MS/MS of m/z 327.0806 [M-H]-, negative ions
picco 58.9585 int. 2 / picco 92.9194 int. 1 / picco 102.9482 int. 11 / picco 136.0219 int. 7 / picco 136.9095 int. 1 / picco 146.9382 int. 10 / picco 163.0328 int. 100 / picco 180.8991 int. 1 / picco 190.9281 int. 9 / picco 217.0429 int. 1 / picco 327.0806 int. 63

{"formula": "C17H16N2O3S", "precursor_ion": "C17H15N2O3S-", "fragments": "163.0328 C8H7N2S-, 136.0219 C7H6NS-", "rdbe": "11", "smiles": "Cc1ccc2nc(NC(=O)C3C4CC5OC(=O)C3C5C4)sc2c1", "name": "N-(6-methyl-1,3-benzothiazol-2-yl)-2-oxohexahydro-2H-3,5-methanocyclopenta[b]furan-7-carboxamide", "instrument": "Orbitrap ID-X", "collision_energy": "stepped or merged NCE 20/45/60"}
